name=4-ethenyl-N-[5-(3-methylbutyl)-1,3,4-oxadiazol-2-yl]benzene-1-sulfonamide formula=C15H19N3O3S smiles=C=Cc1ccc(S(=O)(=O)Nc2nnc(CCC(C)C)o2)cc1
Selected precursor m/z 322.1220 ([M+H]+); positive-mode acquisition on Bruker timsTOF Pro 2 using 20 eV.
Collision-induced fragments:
pic 77.039 / 2 C6H5+
pic 103.055 / 50 C8H7+
pic 121.065 / 2
pic 131.061 / 12
pic 167.017 / 97 C8H7O2S+
pic 322.123 / 100 C15H20N3O3S+
